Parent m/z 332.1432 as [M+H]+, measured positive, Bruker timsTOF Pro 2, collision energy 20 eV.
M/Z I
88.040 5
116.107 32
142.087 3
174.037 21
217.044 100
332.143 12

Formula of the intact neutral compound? C17H21N3O2S. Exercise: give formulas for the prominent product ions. 217.044 C11H9N2OS+, 174.037 C10H8NS+, 142.087 C7H12NO2+, 116.107 C6H14NO+, 88.040 C3H6NO2+. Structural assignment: CC1CCOCCN1C(=O)NCc1csc(-c2ccccc2)n1.
